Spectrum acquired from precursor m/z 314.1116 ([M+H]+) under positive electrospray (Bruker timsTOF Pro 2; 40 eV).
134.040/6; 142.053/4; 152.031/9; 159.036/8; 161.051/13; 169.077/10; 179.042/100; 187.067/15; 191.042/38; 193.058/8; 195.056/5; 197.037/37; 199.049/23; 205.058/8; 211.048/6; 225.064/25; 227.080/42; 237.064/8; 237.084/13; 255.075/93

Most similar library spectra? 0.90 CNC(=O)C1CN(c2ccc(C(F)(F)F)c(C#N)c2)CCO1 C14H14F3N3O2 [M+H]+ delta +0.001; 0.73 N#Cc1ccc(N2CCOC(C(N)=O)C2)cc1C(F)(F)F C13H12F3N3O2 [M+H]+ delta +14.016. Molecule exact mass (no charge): 313.1038. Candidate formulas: C15H18F2NO2P (0.0 ppm), C9H20FN5O2S2 (+0.3 ppm), C14H14F3N3O2 (+1.6 ppm), C11H21ClFN3O2S (+5.2 ppm), C7H11F4N9O (+6.6 ppm); 46 CHNOPSFCl formulas within 10 ppm. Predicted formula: C14H14F3N3O2. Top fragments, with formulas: 255.075 C12H10F3N2O+; 237.064 C12H8F3N2+; 227.080 C11H10F3N2+; 225.064 C11H8F3N2+; 199.049 C9H6F3N2+; 191.042 C10H5F2N2+; 161.051 C9H6FN2+; 159.036 C9H4FN2+. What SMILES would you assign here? CNC(=O)C1CN(c2cc(C#N)ccc2C(F)(F)F)CCO1. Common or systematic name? 4-[5-cyano-2-(trifluoromethyl)phenyl]-N-methylmorpholine-2-carboxamide.
